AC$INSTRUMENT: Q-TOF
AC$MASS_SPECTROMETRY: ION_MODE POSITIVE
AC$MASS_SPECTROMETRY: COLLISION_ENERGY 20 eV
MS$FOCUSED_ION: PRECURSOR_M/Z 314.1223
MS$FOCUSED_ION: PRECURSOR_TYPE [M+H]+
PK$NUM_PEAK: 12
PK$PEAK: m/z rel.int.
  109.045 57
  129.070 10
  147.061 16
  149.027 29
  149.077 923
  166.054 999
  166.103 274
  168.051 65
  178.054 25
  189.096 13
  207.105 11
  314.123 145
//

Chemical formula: C15H20FNO3S
Which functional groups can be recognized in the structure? amide; sulfone; benzene ring; aryl fluoride
Suggested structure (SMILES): CCCS(=O)(=O)CC(=O)NCC1(c2cccc(F)c2)CC1
